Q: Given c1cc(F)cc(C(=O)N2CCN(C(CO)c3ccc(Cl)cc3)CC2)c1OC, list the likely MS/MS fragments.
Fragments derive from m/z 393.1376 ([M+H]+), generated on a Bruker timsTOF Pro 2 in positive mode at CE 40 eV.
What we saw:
Major [above 30% of base peak]: 153.0351. Moderate [5-30%]: 91.0549 / 102.0469 / 119.0497 / 137.0156 / 155.0263. Minor [below 5%]: 101.0393 / 113.0157 / 239.1195.
Collision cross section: 192.2
